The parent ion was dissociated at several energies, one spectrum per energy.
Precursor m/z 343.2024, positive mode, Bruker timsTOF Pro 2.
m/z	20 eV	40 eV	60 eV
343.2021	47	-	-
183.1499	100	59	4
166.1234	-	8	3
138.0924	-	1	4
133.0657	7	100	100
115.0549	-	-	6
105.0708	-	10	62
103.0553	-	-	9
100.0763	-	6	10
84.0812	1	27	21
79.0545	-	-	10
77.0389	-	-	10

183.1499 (C10H19N2O+) rules the low-energy spectrum, and 133.0657 (C9H9O+) rules the high-energy one.
ADDUCT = [M+H]+
FRAGMENTS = 183.1499 C10H19N2O+; 133.0657 C9H9O+; 105.0708 C8H9+; 100.0763 C5H10NO+; 84.0812 C5H10N+; 79.0545 C6H7+
FORMULA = C20H26N2O3
SMILES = Oc1cccc2c1C(C(=O)N1CCC(N3CCCCC3=O)CC1)CC2
